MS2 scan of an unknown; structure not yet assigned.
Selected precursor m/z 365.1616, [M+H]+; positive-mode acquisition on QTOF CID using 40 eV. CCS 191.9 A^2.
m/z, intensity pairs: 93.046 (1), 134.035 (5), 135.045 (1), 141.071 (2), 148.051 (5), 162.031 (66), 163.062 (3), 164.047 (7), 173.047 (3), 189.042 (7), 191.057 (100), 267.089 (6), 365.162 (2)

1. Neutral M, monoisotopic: 364.1535
2. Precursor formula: C20H21N4O3+
3. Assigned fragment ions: 267.089 C14H11N4O2+, 191.057 C8H7N4O2+, 189.042 C8H5N4O2+, 164.047 C7H6N3O2+, 162.031 C7H4N3O2+
4. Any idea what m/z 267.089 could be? C14H11N4O2+
5. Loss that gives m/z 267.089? C6H10O
6. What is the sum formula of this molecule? C20H20N4O3
7. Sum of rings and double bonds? 13
8. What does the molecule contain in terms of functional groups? amide, benzene ring, pyridine, imidazole
9. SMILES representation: O=C(c1cnc2[nH]c(=O)[nH]c2c1)N1CC2(CCOCC2)C1c1ccccc1
